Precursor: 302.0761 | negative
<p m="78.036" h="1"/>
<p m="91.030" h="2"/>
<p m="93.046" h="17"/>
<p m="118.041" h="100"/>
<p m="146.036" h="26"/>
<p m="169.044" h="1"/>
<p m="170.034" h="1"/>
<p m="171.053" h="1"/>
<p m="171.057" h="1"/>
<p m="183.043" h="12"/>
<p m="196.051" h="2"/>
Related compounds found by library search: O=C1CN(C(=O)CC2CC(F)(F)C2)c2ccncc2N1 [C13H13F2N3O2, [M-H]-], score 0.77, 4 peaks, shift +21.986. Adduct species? [M-H]-. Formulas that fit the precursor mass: C12H12F3N3O3 (+1.0 ppm), C9H22ClN3O2S2 (-2.7 ppm), C7H15F2N5O4S (+6.9 ppm), C10H9F4N7 (-7.2 ppm); 48 CHNOPSFCl formulas within 10 ppm. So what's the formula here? C12H12F3N3O3. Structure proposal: Nc1ccncc1C(=O)N1CC(C(=O)O)C(C(F)(F)F)C1. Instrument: Bruker timsTOF Pro 2. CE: 60 eV. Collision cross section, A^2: 158.6.
